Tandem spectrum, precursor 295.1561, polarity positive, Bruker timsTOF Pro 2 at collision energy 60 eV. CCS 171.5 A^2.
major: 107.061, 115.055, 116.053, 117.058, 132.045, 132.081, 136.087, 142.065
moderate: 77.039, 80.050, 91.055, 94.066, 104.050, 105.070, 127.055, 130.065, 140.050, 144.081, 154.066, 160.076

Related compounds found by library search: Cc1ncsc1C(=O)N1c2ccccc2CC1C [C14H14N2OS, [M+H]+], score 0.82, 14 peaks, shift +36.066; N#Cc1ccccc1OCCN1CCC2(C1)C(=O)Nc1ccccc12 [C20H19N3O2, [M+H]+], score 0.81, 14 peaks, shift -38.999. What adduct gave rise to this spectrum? [M+H]+. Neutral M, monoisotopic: 294.1481. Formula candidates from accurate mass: C17H18N4O (+2.6 ppm), C15H23N2O2P (-3.0 ppm), C16H23ClN2O (-3.6 ppm), C9H22N6O3S (+4.8 ppm); 21 CHNOPSFCl formulas within 10 ppm. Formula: C17H18N4O. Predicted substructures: lactam; benzene ring; pyrrolidine; pyrimidine. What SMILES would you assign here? Cc1cnc(N2CCC3(C2)C(=O)Nc2ccccc23)nc1C. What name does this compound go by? 1'-(4,5-dimethylpyrimidin-2-yl)-1,2-dihydrospiro[indole-3,3'-pyrrolidin]-2-one.
